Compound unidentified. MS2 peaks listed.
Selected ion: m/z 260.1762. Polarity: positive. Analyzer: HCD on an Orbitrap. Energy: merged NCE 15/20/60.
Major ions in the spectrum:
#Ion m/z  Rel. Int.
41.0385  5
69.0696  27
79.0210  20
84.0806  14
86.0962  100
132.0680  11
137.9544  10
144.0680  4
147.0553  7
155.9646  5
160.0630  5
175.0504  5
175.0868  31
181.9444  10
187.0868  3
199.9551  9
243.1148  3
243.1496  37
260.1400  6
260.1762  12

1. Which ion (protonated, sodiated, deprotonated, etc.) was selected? [M+H]+
2. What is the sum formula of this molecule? C15H21N3O
3. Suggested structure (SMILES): COc1cc(NC(C)CCCN)c2ncccc2c1
4. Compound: Primaquine
